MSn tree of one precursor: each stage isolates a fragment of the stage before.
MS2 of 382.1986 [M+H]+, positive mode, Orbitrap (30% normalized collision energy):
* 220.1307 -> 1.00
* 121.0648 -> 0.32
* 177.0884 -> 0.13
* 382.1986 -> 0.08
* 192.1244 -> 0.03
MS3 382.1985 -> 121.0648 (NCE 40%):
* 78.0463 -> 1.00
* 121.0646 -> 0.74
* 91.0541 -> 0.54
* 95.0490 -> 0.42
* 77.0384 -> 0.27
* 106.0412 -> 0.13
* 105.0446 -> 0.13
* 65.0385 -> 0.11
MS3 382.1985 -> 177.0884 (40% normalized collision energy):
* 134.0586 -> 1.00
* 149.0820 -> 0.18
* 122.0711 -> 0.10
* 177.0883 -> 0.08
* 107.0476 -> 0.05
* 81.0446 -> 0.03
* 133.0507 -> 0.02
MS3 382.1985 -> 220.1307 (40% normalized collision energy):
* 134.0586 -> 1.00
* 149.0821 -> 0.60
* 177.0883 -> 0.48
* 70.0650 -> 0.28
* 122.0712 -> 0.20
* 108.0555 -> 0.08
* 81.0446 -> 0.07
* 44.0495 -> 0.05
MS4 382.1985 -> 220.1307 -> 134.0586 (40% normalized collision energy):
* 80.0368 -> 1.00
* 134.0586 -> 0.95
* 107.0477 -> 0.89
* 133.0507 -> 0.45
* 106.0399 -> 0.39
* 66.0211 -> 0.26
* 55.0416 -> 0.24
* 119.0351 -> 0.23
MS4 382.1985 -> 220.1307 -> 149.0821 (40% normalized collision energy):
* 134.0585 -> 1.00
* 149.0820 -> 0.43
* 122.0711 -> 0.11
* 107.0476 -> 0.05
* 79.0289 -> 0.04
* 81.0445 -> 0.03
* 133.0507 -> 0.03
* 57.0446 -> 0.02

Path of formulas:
C19H24N7O2+ -(C11H15N7O)-> C8H9O+
C19H24N7O2+ -(C12H15NO2)-> C7H9N6+
C19H24N7O2+ -(C10H10O2)-> C9H14N7+
- Give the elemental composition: C19H23N7O2
- Give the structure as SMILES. COc1ccc(CCC(=O)N2CCN(c3ncnc4c3nnn4C)CC2)cc1
